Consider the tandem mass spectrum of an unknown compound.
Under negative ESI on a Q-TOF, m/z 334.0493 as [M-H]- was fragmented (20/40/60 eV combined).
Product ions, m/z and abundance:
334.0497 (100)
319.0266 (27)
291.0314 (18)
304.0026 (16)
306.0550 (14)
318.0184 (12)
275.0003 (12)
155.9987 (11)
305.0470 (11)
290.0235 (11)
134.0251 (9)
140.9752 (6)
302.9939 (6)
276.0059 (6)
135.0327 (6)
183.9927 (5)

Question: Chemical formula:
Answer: C16H14ClNO5
Question: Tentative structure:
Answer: COc1cc(C(=O)Nc2ccc3c(c2)OCO3)cc(Cl)c1OC
